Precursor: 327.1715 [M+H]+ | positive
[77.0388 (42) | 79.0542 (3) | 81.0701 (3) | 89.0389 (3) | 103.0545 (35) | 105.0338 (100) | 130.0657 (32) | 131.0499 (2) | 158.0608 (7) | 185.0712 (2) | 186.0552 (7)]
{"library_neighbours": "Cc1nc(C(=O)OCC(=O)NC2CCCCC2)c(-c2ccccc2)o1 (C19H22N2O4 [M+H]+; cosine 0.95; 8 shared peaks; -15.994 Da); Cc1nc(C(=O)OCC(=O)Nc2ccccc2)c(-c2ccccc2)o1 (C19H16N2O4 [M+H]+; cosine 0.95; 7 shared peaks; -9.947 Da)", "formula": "C19H22N2O3", "fragments": "186.0552 C11H8NO2+, 158.0608 C10H8NO+, 130.0657 C9H8N+, 105.0338 C7H5O+, 77.0388 C6H5+", "diagnostic_ions": "77.0388 = phenyl", "smiles": "C1CCCC12CN(C(=O)c1nc(C)oc1-c1ccccc1)CCO2", "instrument": "Bruker timsTOF Pro 2", "collision_energy": "60 eV", "ccs": "175.9"}
